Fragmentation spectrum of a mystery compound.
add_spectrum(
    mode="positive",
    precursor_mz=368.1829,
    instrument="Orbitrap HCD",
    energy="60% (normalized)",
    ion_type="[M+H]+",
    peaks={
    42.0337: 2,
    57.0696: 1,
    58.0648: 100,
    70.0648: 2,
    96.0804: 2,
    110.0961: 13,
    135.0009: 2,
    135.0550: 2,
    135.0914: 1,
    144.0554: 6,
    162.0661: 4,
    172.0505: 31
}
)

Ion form [M+H]+; neutral M computed as 368.1829 - 1.0073 = 367.1756.
Got 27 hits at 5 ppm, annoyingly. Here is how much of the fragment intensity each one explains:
C18H21N7O2 -0.1 ppm, 99%
C15H22FN7O3 -3.2 ppm, 99%
C17H25F4NO3 -3.9 ppm, 94%
C16H26N5O3P -4.6 ppm, 99%
Rather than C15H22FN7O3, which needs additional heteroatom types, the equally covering C18H21N7O2 is selected (-0.1 ppm, RDBE 12).
What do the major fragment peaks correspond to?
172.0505 C9H6N3O+, loss of C9H16N4O
162.0661 C8H8N3O+, loss of C10H14N4O
144.0554 C8H6N3+, loss of C10H16N4O2
110.0961 C7H12N+, loss of C11H10N6O2
58.0648 C3H8N+, loss of C15H14N6O2
Structural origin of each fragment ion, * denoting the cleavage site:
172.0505 *C(=O)c1cccc(-n2cncn2)c1
144.0554 *c1cccc(-n2cncn2)c1
110.0961 *CC1CCCN(C*)C1
Assigned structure c1(C(=O)NCC2CCCN(Cc3ncon3)C2)cccc(-n2cncn2)c1; molecular formula C18H21N7O2.
